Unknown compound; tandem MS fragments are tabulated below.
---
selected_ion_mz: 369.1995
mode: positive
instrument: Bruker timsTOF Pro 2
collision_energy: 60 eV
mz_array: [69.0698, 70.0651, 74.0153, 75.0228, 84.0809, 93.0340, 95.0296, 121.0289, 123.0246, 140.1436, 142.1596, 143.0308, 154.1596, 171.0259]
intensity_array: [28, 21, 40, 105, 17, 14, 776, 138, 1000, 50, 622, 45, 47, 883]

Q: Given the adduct [M+H]+, what is the neutral mass? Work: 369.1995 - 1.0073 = 368.1922 Da.
Taking C19H26F2N2O3 from the 52 candidates at 10 ppm (+2.9 ppm error, RDBE 7).
Proposed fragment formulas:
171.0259 C8H5F2O2+, loss of C11H22N2O
142.1596 C9H20N+, loss of C10H7F2NO3
123.0246 C7H4FO+, loss of C12H23FN2O2
121.0289 C7H5O2+, loss of C12H22F2N2O
95.0296 C6H4F+, loss of C13H23FN2O3
Fragment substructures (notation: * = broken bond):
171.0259 *C(=O)c1ccccc1OC(F)F
142.1596 *N1CCC(C(C)(C)C)CC1
121.0289 *Oc1ccccc1C(*)=O
Spectrum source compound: CC(C)(C)C1CCN(C(=O)CNC(=O)c2ccccc2OC(F)F)CC1, C19H26F2N2O3.
Some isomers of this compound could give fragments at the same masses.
